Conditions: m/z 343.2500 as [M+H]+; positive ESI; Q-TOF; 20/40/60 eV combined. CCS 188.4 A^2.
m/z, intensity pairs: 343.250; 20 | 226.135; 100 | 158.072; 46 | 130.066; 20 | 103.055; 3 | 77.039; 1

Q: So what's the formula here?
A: C20H30N4O
Q: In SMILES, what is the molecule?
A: CC(C)C(C)(O)CNCc1cn(C2CCCC2)nc1-c1ccccn1
